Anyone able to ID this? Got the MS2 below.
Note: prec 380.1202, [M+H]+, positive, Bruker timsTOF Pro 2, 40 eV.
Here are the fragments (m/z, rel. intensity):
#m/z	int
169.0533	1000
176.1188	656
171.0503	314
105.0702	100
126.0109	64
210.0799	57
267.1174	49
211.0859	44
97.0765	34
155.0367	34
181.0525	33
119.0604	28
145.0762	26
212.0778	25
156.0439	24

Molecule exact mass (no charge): 379.1121. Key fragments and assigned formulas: 267.1174 C13H19N2O2S+, 210.0799 C10H13ClN3+, 176.1188 C10H14N3+, 169.0533 C8H10ClN2+, 155.0367 C7H8ClN2+, 126.0109 C6H5ClN+, 105.0702 C8H9+, 97.0765 C5H9N2+. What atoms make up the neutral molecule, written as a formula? C18H22ClN3O2S. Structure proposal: C1CN(S(=O)(=O)c2ccc(C)cc2C)CCN1Cc1ccncc1Cl.
